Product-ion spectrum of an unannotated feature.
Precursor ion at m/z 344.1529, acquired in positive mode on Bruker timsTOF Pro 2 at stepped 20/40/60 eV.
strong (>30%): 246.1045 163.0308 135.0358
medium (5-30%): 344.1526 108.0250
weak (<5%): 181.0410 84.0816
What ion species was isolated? [M+H]+. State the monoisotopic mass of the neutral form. 343.1445. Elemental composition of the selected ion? C17H19FN5O2+. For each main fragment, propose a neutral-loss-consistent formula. 246.1045 C13H13FN3O+; 163.0308 C8H4FN2O+; 135.0358 C7H4FN2+. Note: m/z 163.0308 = C8H4FN2O+. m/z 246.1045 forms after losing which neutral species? C4H6N2O. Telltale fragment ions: 84.0816 = tetrahydropyridinium (piperidine type). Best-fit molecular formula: C17H18FN5O2. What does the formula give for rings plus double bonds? 11. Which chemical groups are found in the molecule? amide; benzene ring; piperidine; imidazole; aryl fluoride. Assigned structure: CCc1nc(C2CCCCN2C(=O)c2cc(F)cc3[nH]cnc23)no1. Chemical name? 4-[2-(5-ethyl-1,2,4-oxadiazol-3-yl)piperidine-1-carbonyl]-6-fluoro-1H-1,3-benzodiazole.
